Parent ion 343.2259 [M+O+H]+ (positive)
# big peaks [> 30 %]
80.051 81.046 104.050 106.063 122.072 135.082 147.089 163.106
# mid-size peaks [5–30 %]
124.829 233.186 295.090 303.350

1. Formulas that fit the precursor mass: C17H31ClN4 (0.0 ppm), C15H27FN6O (+2.1 ppm), C18H26N6 (+5.6 ppm); 17 CHNOPSFCl formulas within 10 ppm
2. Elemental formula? C18H26N6
3. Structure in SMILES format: CC(c1ccncc1)N(C)Cc1cnc(N2CCN(C)CC2)nc1
4. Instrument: Bruker timsTOF Pro 2
5. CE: 60 eV
6. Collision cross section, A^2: 170.4
